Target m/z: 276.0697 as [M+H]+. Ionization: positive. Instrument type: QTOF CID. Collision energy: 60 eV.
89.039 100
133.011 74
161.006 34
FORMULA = C14H13NO3S
FRAGMENTS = 161.006 C9H5OS+; 133.011 C8H5S+
RDBE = 9
SMILES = O=C(O)C1CCCN1C(=O)c1cc2ccccc2s1
